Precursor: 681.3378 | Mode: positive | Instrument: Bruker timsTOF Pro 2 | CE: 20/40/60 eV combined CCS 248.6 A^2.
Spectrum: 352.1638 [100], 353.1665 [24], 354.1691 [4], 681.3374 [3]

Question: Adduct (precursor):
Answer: [2M+Na]+
Question: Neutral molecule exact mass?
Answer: 329.1739
Question: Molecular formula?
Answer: C18H23N3O3
Question: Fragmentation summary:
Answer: 352.1638 C18H23N3NaO3+
